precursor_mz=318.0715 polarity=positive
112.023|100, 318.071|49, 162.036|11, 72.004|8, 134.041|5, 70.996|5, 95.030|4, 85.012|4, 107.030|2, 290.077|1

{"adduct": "[M+H]+", "candidate_formulas": "C15H12FN3O2S (+2.5 ppm), C14H17ClFNO2S (-3.3 ppm), C7H17ClFN7S2 (-5.4 ppm), C10H15N5O3S2 (+8.2 ppm), C8H17FN3O5PS (+10.0 ppm); 66 CHNOPSFCl formulas within 10 ppm", "formula": "C15H12FN3O2S", "fragments": "134.041 C8H5FN+, 95.030 C6H4F+", "groups": "amide, benzene ring, thiazole, aryl fluoride", "smiles": "C(NC(=O)c1cc(-c2cccc(F)c2)no1)c1nc(C)cs1", "instrument": "Bruker timsTOF Pro 2", "collision_energy": "20/40/60 eV combined", "ccs": "177.6"}
